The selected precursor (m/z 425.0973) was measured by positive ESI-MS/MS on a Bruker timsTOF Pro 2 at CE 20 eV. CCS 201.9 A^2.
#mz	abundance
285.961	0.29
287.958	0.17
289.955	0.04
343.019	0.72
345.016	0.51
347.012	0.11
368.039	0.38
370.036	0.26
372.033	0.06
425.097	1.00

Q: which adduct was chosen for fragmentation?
[M+H]+
If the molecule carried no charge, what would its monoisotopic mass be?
424.0891
Give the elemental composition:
C19H22Cl2N4OS
Which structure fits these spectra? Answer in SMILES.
C(Sc1nnc(-c2ccc(Cl)cc2Cl)n1C1CCCCC1)C(=O)NC1CC1
